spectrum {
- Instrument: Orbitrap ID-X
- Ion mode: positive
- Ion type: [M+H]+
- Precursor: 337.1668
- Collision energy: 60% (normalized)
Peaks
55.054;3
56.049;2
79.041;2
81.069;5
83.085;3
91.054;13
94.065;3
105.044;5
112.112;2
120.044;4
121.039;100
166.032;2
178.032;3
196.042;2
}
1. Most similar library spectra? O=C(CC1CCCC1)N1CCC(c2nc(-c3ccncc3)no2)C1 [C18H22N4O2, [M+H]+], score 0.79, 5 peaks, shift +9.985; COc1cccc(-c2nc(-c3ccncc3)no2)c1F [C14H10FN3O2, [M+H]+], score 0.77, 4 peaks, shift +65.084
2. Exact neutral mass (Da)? 336.1586
3. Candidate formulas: C16H29FO2S2 (+0.7 ppm), C19H20N4O2 (+2.7 ppm), C15H25FO7 (+3.2 ppm); 24 CHNOPSFCl formulas within 5 ppm
4. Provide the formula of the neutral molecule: C19H20N4O2
5. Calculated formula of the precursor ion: C19H21N4O2+
6. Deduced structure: CC(C)CCC(=O)Nc1ccccc1-c1nc(-c2ccncc2)no1
